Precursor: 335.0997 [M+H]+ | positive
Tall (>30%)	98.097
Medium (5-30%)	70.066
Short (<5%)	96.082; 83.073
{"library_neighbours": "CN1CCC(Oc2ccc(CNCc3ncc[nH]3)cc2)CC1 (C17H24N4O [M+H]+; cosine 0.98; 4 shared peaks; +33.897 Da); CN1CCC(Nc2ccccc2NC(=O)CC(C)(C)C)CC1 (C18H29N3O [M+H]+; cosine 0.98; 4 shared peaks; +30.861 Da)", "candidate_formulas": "C14H20ClFN2O2S (+1.9 ppm), C12H25ClFO3PS (-3.1 ppm), C14H17ClF2N2O3 (+8.5 ppm); 90 CHNOPSFCl formulas within 10 ppm", "formula": "C14H20ClFN2O2S", "fragments": "98.097 C6H12N+, 96.082 C6H10N+, 70.066 C4H8N+", "smiles": "CCN(C1CCN(C)CC1)S(=O)(=O)c1cc(F)cc(Cl)c1", "name": "3-chloro-N-ethyl-5-fluoro-N-(1-methylpiperidin-4-yl)benzene-1-sulfonamide", "instrument": "Bruker timsTOF Pro 2", "collision_energy": "40 eV", "ccs": "172.5"}
